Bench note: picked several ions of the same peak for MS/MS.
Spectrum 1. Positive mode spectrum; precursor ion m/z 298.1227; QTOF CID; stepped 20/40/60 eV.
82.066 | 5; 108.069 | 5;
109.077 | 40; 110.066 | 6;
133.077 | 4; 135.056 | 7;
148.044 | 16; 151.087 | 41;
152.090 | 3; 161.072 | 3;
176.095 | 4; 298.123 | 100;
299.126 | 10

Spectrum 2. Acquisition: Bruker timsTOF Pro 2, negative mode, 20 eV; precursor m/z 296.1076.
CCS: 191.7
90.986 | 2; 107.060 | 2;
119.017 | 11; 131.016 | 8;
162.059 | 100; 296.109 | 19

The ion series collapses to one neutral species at 297.1154 from 298.1227 as [M+H]+; 297.1149 from 296.1076 as [M-H]-.
Assigned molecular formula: C13H19N3O3S. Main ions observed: from the [M-H]- precursor, 162.059 C6H12NO2S-, 131.016 C5H7O2S-, 119.017 C4H7O2S-. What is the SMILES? Cc1ncccc1NC(=O)CC1CS(=O)(=O)CCN1C.
